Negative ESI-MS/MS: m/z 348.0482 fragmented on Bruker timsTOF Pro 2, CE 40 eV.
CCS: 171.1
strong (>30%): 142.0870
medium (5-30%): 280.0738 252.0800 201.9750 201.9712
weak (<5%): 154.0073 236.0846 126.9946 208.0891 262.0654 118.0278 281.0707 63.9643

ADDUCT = [M-H]-
NEUTRAL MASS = 349.0551
PRECURSOR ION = C14H16ClFNO4S-
FRAGMENTS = 142.0870 C7H12NO2-
FORMULA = C14H17ClFNO4S
RDBE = 6
GROUPS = carboxylic acid; sulfonamide; benzene ring; piperidine; aryl fluoride; aryl chloride
SMILES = O=C(O)CC1CCCN(S(=O)(=O)Cc2c(F)cccc2Cl)C1
